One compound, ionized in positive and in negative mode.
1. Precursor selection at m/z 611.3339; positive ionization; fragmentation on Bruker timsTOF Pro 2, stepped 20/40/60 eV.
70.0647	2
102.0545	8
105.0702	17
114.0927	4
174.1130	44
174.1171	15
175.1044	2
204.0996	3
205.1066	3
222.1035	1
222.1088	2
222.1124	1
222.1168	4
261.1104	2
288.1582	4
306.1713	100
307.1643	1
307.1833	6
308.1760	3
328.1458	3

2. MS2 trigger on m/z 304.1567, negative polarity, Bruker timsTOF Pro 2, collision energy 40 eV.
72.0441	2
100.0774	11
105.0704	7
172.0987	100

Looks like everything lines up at 305.1633 from 611.3339 as [2M+H]+, 305.1640 from 304.1567 as [M-H]- neutral.
Molecular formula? C17H23NO4
Assign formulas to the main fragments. from the [M-H]- precursor, 172.0987 C8H14NO3-; 105.0704 C8H9-; 100.0774 C5H10NO-
Which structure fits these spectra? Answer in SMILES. Cc1ccccc1CC(=O)N(CCC(=O)O)C1CCOCC1
